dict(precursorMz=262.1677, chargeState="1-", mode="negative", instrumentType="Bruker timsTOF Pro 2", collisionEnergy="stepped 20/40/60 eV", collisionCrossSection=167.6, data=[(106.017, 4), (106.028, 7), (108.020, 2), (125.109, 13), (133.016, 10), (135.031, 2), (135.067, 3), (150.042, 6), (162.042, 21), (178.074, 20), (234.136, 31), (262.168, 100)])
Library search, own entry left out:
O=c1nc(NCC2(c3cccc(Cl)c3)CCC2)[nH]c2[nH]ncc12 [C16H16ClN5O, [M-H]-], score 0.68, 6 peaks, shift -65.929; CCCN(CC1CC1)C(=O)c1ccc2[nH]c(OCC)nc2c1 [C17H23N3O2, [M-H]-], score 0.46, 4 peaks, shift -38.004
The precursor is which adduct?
[M-H]-
Monoisotopic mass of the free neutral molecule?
263.1746
Which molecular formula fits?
C13H21N5O
Annotated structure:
CCC(CC)CN(CC)c1nc(=O)c2cn[nH]c2[nH]1
